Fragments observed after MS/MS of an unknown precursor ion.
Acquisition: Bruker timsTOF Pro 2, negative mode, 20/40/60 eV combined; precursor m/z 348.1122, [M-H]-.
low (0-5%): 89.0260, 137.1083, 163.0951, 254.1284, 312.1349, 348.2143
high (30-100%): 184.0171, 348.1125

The [M-H]- assignment implies a neutral mass of 348.1122 + 1.0073 = 349.1195 Da.
79 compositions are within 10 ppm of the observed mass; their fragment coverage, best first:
C17H20ClN3O3 +0.5 ppm, 100%
C14H21ClFN3O4 -2.8 ppm, 100%
C11H21ClN7O2P +3.4 ppm, 100%
C10H17ClFN9O2 +4.9 ppm, 100%
Rather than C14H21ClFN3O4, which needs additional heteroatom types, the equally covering C17H20ClN3O3 is selected (+0.5 ppm, RDBE 9).
Explaining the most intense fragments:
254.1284 C15H16N3O-, loss of C2H3ClO2
184.0171 C8H7ClNO2-, loss of C9H12N2O
Annotation: COC(=O)c1cccc(NC(=O)c2cnn(CC(C)C)c2C)c1Cl, C17H20ClN3O3
